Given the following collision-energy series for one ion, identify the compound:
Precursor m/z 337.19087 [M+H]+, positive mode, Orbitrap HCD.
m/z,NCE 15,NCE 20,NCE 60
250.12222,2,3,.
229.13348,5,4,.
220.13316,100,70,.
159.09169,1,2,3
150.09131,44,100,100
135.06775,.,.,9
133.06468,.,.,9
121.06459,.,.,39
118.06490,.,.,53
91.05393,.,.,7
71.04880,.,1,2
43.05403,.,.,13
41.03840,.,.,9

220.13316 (C13H18NO2+) dominates at low energy and 150.09131 (C9H12NO+) at high energy.
{"fragments": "220.13316 C13H18NO2+, 150.09131 C9H12NO+, 121.06459 C8H9O+, 118.06490 C8H8N+, 43.05403 C3H7+", "formula": "C21H24N2O2", "smiles": "COc1ccc(C(CNC(=O)C(C)C)c2c[nH]c3ccccc23)cc1", "name": "N-[2-(1H-indol-3-yl)-2-(4-methoxyphenyl)ethyl]-2-methylpropanamide"}
